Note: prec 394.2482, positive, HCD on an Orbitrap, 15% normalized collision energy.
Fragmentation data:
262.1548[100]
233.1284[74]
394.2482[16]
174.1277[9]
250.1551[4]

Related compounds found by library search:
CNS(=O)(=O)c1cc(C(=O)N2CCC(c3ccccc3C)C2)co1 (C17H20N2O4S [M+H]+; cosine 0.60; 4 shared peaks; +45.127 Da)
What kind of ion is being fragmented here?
[M+H]+
Which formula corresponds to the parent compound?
C24H31N3O2
MS2 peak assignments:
262.1548 C14H20N3O2+; 250.1551 C13H20N3O2+; 233.1284 C13H17N2O2+; 174.1277 C12H16N+
What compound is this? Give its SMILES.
C1(c2ccccc2)N(C(=O)NCc2ccc(C(=O)N(CC)CC)cc2)CC1(C)C
Proper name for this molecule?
N-{[4-(diethylcarbamoyl)phenyl]methyl}-3,3-dimethyl-2-phenylazetidine-1-carboxamide
